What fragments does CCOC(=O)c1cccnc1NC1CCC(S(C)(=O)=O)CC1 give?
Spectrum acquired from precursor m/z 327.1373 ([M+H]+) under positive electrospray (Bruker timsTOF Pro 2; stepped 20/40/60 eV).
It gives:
strong (>30%): 327.1384 [C15H23N2O4S+] 121.0400 [C6H5N2O+]
medium (5-30%): 167.0819 [C8H11N2O2+] 93.0452 [C5H5N2+] 81.0705 [C6H9+] 139.0506 [C6H7N2O2+] 183.0922 [C12H11N2+] 79.0548 [C6H7+] 281.0963 [C13H17N2O3S+] 81.0011 [CH5O2S+]
weak (<5%): 201.1028 [C12H13N2O+] 168.0806 159.0555 [C9H7N2O+]
Ion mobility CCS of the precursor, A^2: 175.3
